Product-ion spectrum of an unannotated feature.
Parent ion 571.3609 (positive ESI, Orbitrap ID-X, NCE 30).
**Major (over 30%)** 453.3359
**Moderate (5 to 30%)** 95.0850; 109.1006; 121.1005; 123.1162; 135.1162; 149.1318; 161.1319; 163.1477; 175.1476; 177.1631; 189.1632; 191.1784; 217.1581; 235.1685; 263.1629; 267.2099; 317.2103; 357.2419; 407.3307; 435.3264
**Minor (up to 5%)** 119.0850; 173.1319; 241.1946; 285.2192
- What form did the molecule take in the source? [M+H]+
- Mass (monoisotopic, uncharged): 570.3557
- Proposed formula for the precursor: C34H51O7+
- What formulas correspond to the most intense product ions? 453.3359 C30H45O3+; 217.1581 C15H21O+; 189.1632 C14H21+
- Determine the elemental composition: C34H50O7
- rdbe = 10
- Class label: Lipids and lipid-like molecules > Prenol lipids > Triterpenoids
- Write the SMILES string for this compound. CC1(C(=O)O)CCC2(C)CCC3(C)C(=CC(=O)C4C5(C)CCC(OC(=O)CCC(=O)O)C(C)(C)C5CCC43C)C2C1
- What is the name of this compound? carbenoxolone
